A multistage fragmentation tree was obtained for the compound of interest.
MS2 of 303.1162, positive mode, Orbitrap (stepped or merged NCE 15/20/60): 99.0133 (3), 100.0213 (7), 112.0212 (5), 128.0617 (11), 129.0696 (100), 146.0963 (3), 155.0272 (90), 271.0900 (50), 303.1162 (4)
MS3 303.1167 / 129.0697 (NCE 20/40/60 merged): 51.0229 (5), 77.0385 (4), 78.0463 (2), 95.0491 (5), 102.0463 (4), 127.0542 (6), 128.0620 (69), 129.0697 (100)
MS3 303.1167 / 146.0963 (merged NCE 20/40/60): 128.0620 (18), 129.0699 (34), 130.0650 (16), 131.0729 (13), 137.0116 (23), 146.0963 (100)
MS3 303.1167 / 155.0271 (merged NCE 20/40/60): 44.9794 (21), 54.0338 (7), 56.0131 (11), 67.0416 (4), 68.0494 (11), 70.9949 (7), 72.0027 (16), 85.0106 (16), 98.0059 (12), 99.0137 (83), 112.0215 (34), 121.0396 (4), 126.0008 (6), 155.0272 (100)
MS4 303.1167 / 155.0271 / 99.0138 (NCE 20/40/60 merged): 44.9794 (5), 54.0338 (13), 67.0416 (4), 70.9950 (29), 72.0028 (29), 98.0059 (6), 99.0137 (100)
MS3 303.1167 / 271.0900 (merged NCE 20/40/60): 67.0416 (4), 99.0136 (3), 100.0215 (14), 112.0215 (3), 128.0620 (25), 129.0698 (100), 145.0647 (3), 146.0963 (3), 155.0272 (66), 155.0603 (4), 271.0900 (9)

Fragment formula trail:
C16H19N2O2S+, minus C6H10N2O2S gives C10H9+
C16H19N2O2S+, minus C6H7NO2S gives C10H12N+
C16H19N2O2S+, minus C10H12O gives C6H7N2OS+, minus C2H2NO gives C4H5NS+
C16H19N2O2S+, minus CH4O gives C15H15N2OS+
How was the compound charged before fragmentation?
[M+H]+
What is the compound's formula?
C16H18N2O2S
What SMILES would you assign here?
COC1(CNC(=O)Nc2cccs2)Cc2ccccc2C1
